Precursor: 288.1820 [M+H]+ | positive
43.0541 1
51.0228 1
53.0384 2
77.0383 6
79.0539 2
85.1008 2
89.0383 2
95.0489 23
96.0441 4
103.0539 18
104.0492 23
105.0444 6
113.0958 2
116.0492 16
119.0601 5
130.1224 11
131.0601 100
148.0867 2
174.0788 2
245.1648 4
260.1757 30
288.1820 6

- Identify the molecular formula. C15H21N5O
- Annotated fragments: 130.1224 C7H16NO+; 116.0492 C8H6N+; 104.0492 C7H6N+; 96.0441 C5H6NO+; 95.0489 C6H7O+; 77.0383 C6H5+
- RDBE: 8
- Substructure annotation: amide; benzene ring
- Can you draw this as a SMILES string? CCCC(C)CC(=O)NCc1ccc(-c2nn[nH]n2)cc1
- Which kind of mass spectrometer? Orbitrap ID-X
- CE: NCE 20/30/60 merged
